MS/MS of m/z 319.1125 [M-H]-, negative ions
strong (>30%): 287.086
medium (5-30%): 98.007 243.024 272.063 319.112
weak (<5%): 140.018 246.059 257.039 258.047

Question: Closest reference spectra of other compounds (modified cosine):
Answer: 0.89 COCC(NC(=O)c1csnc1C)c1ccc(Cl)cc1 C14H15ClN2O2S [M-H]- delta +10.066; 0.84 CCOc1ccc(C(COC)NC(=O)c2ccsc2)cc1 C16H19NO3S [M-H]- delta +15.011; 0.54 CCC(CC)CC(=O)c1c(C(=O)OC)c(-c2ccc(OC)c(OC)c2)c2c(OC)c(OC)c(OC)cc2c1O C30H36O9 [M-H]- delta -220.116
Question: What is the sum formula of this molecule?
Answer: C16H20N2O3S
Question: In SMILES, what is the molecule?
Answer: CCOc1ccc(C(COC)NC(=O)c2csnc2C)cc1
Question: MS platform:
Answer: Bruker timsTOF Pro 2
Question: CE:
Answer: 20 eV
Question: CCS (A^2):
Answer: 183.2
